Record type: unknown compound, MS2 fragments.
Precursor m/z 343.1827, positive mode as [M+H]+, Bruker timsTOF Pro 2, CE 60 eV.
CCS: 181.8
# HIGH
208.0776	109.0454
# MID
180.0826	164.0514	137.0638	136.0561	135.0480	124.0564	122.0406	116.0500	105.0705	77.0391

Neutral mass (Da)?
342.1744
Top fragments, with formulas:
208.0776 C11H11FNO2+; 137.0638 C8H8FN+; 109.0454 C7H6F+
The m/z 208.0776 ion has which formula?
C11H11FNO2+
How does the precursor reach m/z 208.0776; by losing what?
C9H13N
What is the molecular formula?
C20H23FN2O2
Structural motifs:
amide, aniline nitrogen, benzene ring, morpholine, aryl fluoride
Molecular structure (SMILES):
Cc1cccc(N(C)C(=O)c2ccc(N3CCOCC3)c(F)c2)c1C
